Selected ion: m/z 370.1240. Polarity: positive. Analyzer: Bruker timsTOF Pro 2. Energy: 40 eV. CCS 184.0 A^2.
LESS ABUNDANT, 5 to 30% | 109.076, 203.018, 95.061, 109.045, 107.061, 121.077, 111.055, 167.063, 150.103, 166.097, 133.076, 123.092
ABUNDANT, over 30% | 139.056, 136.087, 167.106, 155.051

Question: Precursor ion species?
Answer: [M+H]+
Question: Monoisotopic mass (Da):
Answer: 369.1159
Question: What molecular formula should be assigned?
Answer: C16H20FN3O4S
Question: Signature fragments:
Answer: 109.045 = fluorobenzyl
Question: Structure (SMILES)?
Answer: COc1ccc(S(=O)(=O)N2CCOC(c3cnn(C)c3)C2)c(C)c1F
Question: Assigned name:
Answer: 4-(3-fluoro-4-methoxy-2-methylbenzenesulfonyl)-2-(1-methyl-1H-pyrazol-4-yl)morpholine
